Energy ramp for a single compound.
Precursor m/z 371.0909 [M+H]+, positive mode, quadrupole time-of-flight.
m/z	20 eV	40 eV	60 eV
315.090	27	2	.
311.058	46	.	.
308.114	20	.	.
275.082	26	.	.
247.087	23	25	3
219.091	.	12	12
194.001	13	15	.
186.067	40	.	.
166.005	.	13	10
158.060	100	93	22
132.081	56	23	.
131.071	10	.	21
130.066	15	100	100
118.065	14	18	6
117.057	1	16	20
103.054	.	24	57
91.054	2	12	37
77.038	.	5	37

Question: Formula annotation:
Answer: C18H15ClN4O3
Question: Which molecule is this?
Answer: methyl 4-chloro-3-[1-(4-methylphenyl)-1H-1,2,3-triazole-4-amido]benzoate
Question: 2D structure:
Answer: COC(=O)c1ccc(Cl)c(NC(=O)c2cn(-c3ccc(C)cc3)nn2)c1
